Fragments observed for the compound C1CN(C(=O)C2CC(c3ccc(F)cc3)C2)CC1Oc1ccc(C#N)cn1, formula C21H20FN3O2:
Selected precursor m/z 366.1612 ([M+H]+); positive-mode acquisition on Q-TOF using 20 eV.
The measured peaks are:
{"x": [70.0656, 109.0454, 121.0398, 149.0764, 161.0714, 173.0713, 177.0716, 190.0978, 246.1290, 366.1617],
 "i": [50, 3, 8, 80, 3, 3, 8, 68, 100, 90],
 "label": ["C4H8N+", "C7H6F+", "C6H5N2O+", "C10H10F+", "C9H9N2O+", "C10H9N2O+", "C11H10FO+", "C10H12N3O+", "C15H17FNO+", "C21H21FN3O2+"]}
